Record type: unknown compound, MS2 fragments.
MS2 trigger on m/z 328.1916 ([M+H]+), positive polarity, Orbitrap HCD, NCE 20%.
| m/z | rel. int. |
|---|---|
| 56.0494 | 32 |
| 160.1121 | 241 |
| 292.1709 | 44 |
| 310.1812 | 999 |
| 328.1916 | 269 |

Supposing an [M+H]+ ion, M works out to 328.1916 - 1.0073 = 327.1843 Da.
Mass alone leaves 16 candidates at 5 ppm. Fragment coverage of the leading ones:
C13H25N7OS +0.6 ppm, 97%
C17H26FNO4 -0.8 ppm, 97%
C20H25NO3 +2.7 ppm, 97%
C10H23F2N7O3 +3.9 ppm, 97%
C12H29N3O5S +4.7 ppm, 82%
Fragment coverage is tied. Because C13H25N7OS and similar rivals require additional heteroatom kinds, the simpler C20H25NO3 is chosen (+2.7 ppm; RDBE 9).
Working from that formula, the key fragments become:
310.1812 C20H24NO2+, loss of water (H2O)
292.1709 C20H22NO+, loss of two waters (H4O2)
160.1121 C11H14N+, loss of C9H12O3
56.0494 C3H6N+, loss of C17H20O3
Structural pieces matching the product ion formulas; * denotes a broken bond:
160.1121 *N1CCC(*)(c2ccccc2)CC1
Identified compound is Traxoprodil; C20H25NO3; c1(C2(O)CCN(C(C)C(O)c3ccc(O)cc3)CC2)ccccc1
What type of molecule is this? Organoheterocyclic compounds > Piperidines > Phenylpiperidines
